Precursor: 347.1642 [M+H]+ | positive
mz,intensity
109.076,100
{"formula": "C18H23ClN4O", "precursor_ion": "C18H24ClN4O+", "groups": "amide, tertiary amine, benzene ring, piperazine, pyrazole, aryl chloride", "smiles": "c1(CC(=O)N2CCN(Cc3cn(C)nc3C)CC2)cccc(Cl)c1", "name": "2-(3-chlorophenyl)-1-{4-[(1,3-dimethyl-1H-pyrazol-4-yl)methyl]piperazin-1-yl}ethan-1-one", "instrument": "Bruker timsTOF Pro 2", "collision_energy": "40 eV", "ccs": "264.4"}
